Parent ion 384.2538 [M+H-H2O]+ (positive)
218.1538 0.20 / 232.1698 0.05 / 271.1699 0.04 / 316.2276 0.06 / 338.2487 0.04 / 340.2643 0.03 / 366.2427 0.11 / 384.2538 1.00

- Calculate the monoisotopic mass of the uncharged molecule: 401.2566
- Candidate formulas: C15H37FN5O4P (+0.9 ppm), C24H35NO4 (+1.2 ppm), C18H37F2NO6 (-4.5 ppm); 18 CHNOPSFCl formulas within 5 ppm
- Which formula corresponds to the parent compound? C24H35NO4
- Ontology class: Isoindoles and derivatives / Isoindolines
- Which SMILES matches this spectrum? CC1C(C)=CC2C=C(C)CCC(O)CC=CC(=O)OC23C(=O)NC(CC(C)C)C13
- Instrument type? Orbitrap ID-X
- Which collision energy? 20% (normalized)
